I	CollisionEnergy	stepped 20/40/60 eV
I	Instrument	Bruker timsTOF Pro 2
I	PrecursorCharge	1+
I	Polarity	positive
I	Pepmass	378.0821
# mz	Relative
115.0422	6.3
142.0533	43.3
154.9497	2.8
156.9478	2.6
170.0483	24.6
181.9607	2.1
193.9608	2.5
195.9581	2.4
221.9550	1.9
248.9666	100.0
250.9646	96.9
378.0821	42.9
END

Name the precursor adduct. [M+H]+. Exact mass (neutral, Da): 377.0739. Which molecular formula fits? C17H20BrN3O2. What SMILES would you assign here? CCN(CC1CCOC1)C(=O)c1cnn(-c2ccc(Br)cc2)c1.
